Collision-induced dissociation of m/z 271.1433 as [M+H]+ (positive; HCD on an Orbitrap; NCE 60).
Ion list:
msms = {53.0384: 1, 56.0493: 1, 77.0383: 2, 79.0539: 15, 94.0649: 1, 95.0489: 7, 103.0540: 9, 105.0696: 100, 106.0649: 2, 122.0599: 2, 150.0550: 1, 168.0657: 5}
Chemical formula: C16H18N2O2
Contained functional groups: amide, benzene ring, pyridine
What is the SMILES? Cc1ccccc1CNC(=O)c1cn(C)c(C)cc1=O
